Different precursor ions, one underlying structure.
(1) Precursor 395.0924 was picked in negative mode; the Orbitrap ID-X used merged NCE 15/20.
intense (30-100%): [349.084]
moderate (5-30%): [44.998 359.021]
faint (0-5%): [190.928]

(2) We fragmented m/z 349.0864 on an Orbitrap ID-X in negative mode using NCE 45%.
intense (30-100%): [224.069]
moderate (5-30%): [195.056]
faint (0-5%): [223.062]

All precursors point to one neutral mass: 350.0942 from 395.0924 as [M+HCOO]-, 350.0937 from 349.0864 as [M-H]-.
Elemental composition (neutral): C19H15ClN4O
Write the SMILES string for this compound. Nc1n[nH]c2cc(-c3ccc(=O)n(Cc4cccc(Cl)c4)c3)ccc12
